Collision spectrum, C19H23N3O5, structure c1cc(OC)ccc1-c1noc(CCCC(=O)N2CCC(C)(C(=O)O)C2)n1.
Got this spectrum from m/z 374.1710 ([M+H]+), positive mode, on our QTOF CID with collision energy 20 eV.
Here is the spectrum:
226.1079:100 374.1713:13[C19H24N3O5+] 198.1132:10[C10H16NO3+] 245.0936:3[C13H13N2O3+]
Ion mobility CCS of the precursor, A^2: 191.5
